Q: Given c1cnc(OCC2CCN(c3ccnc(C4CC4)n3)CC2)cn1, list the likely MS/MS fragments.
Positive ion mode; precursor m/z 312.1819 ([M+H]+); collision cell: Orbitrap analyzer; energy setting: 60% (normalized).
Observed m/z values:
BEGIN PEAKS
69.0697(9) [C5H9+]
81.0698(7) [C6H9+]
119.0603(34) [C7H7N2+]
120.0681(8) [C7H8N2+]
136.0870(9) [C7H10N3+]
148.0869(100) [C8H10N3+]
160.0870(7) [C9H10N3+]
162.1027(47) [C9H12N3+]
174.1028(11) [C10H12N3+]
188.1184(34) [C11H14N3+]
202.1341(10) [C12H16N3+]
216.1498(79) [C13H18N3+]
END PEAKS
